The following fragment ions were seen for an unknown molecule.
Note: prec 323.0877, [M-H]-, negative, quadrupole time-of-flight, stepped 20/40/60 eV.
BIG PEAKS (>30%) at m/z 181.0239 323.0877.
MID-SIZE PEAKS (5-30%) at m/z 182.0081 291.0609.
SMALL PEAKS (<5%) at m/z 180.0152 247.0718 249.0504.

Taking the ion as [M-H]-, the neutral mass is 323.0877 + 1.0073 = 324.0950 Da.
73 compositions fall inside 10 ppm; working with C15H17FN2O3S (+1.8 ppm; RDBE 8).
Here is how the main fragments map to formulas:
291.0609 C14H12FN2O2S-, loss of methanol (CH4O)
247.0718 C13H12FN2S-, loss of C2H4O3
181.0239 C8H6FN2S-, loss of C7H10O3
Matched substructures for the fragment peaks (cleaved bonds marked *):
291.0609 *C(=O)CC(C)CC(=O)Nc1nc2c(C)c(F)ccc2s1
181.0239 *Nc1nc2c(C)c(F)ccc2s1
Candidate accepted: COC(=O)CC(C)CC(=O)Nc1nc2c(C)c(F)ccc2s1, C15H17FN2O3S.
